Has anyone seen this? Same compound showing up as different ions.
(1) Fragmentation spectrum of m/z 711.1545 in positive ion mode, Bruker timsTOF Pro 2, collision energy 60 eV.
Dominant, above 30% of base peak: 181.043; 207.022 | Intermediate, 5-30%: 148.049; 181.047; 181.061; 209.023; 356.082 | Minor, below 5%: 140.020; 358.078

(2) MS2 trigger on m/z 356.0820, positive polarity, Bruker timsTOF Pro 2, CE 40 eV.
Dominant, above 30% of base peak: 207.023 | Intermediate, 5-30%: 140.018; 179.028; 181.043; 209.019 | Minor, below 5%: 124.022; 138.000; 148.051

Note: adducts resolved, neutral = 355.0736 from 711.1545 as [2M+H]+; 355.0747 from 356.0820 as [M+H]+.
Formula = C16H13N5O3S
Fragments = from the [M+H]+ precursor, 207.023 C9H7N2O2S+; 181.043 C8H9N2OS+; 179.028 C8H7N2OS+; 148.051 C7H6N3O+
Smiles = Cc1c(C(=O)Nc2ccc3[nH]c(=O)[nH]c3c2)sc2ncn(C)c(=O)c12
